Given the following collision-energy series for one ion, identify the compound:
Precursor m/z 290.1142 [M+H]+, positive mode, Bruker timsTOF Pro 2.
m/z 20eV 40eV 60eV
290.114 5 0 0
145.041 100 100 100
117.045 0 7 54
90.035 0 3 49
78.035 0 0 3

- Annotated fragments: 145.041 C8H5N2O+; 117.045 C7H5N2+
- Which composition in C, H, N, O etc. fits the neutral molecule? C14H15N3O4
- Elucidated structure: O=C(O)CC1CN(C(=O)c2cnn3ccccc23)CCO1
